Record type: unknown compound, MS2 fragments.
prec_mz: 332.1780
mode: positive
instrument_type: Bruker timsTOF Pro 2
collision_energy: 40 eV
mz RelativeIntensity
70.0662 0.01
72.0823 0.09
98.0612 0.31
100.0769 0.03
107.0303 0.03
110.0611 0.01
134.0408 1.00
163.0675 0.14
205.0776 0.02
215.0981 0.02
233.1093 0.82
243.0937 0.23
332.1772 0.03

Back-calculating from [M+H]+, 332.1780 - 1.0073 yields a neutral mass of 331.1707 Da.
Elemental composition C18H22FN3O2 (+3.4 ppm, RDBE 9), picked from 36 formulas within 10 ppm.
Going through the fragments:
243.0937 C14H12FN2O+, loss of C4H11NO
233.1093 C13H14FN2O+, loss of C5H9NO
163.0675 C9H8FN2+, loss of C9H15NO2
134.0408 C8H5FN+, loss of C10H18N2O2
98.0612 C5H8NO+, loss of C13H15FN2O
These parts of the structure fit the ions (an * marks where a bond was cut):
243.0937 *C(=O)C1(*)CCCN(Cc2ccc(C#N)c(F)c2)C1
233.1093 *C1(O)CCCN(Cc2ccc(C#N)c(F)c2)C1
134.0408 *Cc1ccc(C#N)c(F)c1
98.0612 *C(=O)N1CCCC1
Solution: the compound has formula C18H22FN3O2 and SMILES N#Cc1ccc(CN2CCCC(O)(C(=O)N3CCCC3)C2)cc1F.
